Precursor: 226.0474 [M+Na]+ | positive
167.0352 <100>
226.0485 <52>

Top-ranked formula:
C11H9NO3
Groups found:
carboxylic acid, benzene ring, pyridine
SMILES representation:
c1cc(OCC(=O)O)c2ncccc2c1
Instrument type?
Orbitrap ID-X
Collision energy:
30% (normalized)
